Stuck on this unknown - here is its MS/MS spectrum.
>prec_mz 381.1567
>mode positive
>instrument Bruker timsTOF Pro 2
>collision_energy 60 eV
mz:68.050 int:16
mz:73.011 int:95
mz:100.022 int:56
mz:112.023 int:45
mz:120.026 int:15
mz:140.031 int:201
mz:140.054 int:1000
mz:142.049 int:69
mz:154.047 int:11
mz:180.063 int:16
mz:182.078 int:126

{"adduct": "[M+H]+", "formula": "C18H22F2N4OS", "groups": "aniline nitrogen, urea, benzene ring, pyrrolidine, thiazole, aryl fluoride", "smiles": "Cc1csc(C(C)(C)NC(=O)NC2CCN(c3c(F)cccc3F)C2)n1"}
